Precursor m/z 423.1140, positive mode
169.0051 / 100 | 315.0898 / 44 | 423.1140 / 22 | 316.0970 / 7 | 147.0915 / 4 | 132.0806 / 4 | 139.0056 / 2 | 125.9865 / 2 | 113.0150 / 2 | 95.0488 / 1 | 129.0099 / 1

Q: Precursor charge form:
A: [M+H]+
Q: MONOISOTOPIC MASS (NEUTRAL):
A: 422.1067
Q: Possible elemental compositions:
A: C20H23ClN2O4S (0.0 ppm), C13H23ClN8O2S2 (-1.6 ppm), C16H26Cl2F2O6 (-1.7 ppm), C13H26Cl2FN4O4P (+3.4 ppm); 124 CHNOPSFCl formulas within 5 ppm
Q: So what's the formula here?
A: C20H23ClN2O4S
Q: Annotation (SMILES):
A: CCCS(=O)(=O)N1CCCc2cc(NC(=O)c3cc(Cl)ccc3OC)ccc21
Q: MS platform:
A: Orbitrap ID-X
Q: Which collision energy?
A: NCE 20/30/60 merged
